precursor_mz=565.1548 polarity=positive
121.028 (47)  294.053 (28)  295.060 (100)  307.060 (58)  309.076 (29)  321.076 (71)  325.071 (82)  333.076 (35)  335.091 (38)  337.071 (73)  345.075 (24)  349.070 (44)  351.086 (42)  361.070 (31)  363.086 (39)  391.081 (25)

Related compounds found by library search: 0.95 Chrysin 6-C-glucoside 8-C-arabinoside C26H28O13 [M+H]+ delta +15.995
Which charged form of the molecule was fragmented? [M+H]+
Q: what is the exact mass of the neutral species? 564.1479
Possible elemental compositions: C26H28O14 (-0.7 ppm), C29H21FN8O2S (-3.0 ppm), C39H23ClF2 (+3.3 ppm); 387 CHNOPSFCl formulas within 5 ppm
Which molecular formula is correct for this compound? C26H28O14
Chemical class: Flavonoid glycosides
NP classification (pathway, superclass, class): Shikimates and Phenylpropanoids; Flavonoids; Flavones
So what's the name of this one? Vicenin-1
Any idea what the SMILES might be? O=c1cc(-c2ccc(O)cc2)oc2c(C3OC(CO)C(O)C(O)C3O)c(O)c(C3OCC(O)C(O)C3O)c(O)c12
Which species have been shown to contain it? Passiflora incarnata, Vicia faba, Vitex polygama, Trigonella foenum-graecum and others
MS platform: Orbitrap ID-X
CE: NCE 60
